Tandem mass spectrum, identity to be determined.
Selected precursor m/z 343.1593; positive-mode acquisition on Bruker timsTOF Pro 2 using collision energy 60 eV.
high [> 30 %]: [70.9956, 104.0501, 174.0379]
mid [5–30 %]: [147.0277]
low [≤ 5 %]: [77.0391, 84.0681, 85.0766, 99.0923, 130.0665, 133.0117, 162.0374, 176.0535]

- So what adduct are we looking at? [M+H]+
- How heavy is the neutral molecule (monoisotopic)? 342.1514
- Proposed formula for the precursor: C18H23N4OS+
- For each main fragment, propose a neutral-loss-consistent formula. 176.0535 C10H10NS+; 174.0379 C10H8NS+; 77.0391 C6H5+
- m/z 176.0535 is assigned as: C10H10NS+
- Fragment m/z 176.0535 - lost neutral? C8H13N3O
- Characteristic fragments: 77.0391 = phenyl
- Based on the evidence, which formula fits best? C18H22N4OS
- In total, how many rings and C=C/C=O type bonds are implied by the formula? 10
- Functional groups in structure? tertiary amine; urea; benzene ring; piperazine; thiazole
- SMILES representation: c1sc(-c2ccccc2)nc1CN1CCN(C(=O)NC2CC2)CC1
